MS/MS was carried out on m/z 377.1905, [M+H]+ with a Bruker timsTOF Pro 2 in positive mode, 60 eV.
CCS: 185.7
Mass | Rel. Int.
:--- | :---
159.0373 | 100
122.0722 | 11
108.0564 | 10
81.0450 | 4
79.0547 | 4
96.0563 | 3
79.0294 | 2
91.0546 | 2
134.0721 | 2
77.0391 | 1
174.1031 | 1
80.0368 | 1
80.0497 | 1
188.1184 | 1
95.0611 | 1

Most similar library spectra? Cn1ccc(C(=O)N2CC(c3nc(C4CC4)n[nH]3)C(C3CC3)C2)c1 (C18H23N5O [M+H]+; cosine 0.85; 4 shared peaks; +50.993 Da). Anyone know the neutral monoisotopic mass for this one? 376.1823. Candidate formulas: C18H22F2N6O (+2.4 ppm), C12H24N8O6 (+3.6 ppm), C14H28ClF3N4O2 (-5.5 ppm); 75 CHNOPSFCl formulas within 10 ppm. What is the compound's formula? C18H22F2N6O. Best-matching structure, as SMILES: Cn1nc(C(=O)N2CCC3(CCCN(c4ncccn4)C3)C2)cc1C(F)F. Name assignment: 2-[5-(difluoromethyl)-1-methyl-1H-pyrazole-3-carbonyl]-7-(pyrimidin-2-yl)-2,7-diazaspiro[4.5]decane.
